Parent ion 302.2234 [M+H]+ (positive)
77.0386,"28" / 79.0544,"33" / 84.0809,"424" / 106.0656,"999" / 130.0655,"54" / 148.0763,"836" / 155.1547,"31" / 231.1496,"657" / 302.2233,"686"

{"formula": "C18H27N3O", "precursor_ion": "C18H28N3O+", "fragments": "231.1496 C14H19N2O+, 148.0763 C9H10NO+, 106.0656 C7H8N+", "diagnostic_ions": "77.0386 = phenyl", "smiles": "CC(=O)Nc1ccccc1CN1CCCC1CN1CCCC1", "instrument": "Bruker timsTOF Pro 2", "collision_energy": "stepped 20/40/60 eV", "ccs": "165.2"}
